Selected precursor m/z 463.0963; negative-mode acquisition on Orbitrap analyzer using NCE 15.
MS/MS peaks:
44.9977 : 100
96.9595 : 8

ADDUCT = [M+HCOO]-
CANDIDATE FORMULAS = C18H19ClN6O2S (+0.5 ppm), C12H14F3N10O2P (-2.4 ppm), C14H17F3N8S2 (+2.7 ppm), C14H17F2N6O5P (+3.6 ppm), C13H27N2O7PS2 (-3.9 ppm); 129 CHNOPSFCl formulas within 5 ppm
FORMULA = C18H19ClN6O2S
PRECURSOR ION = C19H20ClN6O4S-
FRAGMENTS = 96.9595 HO4S-
NAME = 1-(3-CHLOROBENZENESULFONYL)-4-{3-CYCLOPROPYL-[1,2,4]TRIAZOLO[4,3-B]PYRIDAZIN-7-YL}PIPERAZINE
SMILES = O=S(=O)(c1cccc(Cl)c1)N1CCN(c2cnn3c(C4CC4)nnc3c2)CC1
